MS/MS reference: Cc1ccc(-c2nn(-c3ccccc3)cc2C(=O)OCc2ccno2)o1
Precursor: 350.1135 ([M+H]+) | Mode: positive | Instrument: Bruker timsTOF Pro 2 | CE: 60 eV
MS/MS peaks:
77.0391; 100 "C6H5+" / 92.0501; 21 / 104.0502; 70 / 120.0451; 55 / 154.0660; 24 / 167.0740; 31 / 168.0783; 28 / 169.0778; 35 / 171.0566; 31 "C10H7N2O+" / 179.0620; 28 "C12H7N2+" / 181.0771; 42 "C12H9N2+" / 193.0766; 21 "C13H9N2+" / 195.0912; 63 "C13H11N2+" / 197.0722; 43 / 223.0876; 43 "C14H11N2O+" / 251.0819; 20 "C15H11N2O2+"
CCS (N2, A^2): 186.7
